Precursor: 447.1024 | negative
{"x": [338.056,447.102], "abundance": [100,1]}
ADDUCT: [M-H]-
FORMULA: C24H18ClFN4O2
CLASS: Benzodiazines
SMILES: c1(NC(=O)C=C)ccc2ncnc(Nc3ccc(OCc4cccc(F)c4)c(Cl)c3)c2c1
NAME: Allitinib
INSTRUMENT: Orbitrap ID-X
COLLISION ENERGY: NCE 20%
